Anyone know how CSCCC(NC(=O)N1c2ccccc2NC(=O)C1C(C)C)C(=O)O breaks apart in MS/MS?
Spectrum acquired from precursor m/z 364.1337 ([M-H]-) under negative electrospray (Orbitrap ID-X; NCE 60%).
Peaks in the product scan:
Intense (> 30 %): 46.995 | Moderate (5–30 %): 41.998 / 83.013 / 117.045 | Faint (≤ 5 %): 82.029 / 126.019 / 131.016 / 145.039 / 159.091 / 171.091 / 189.102
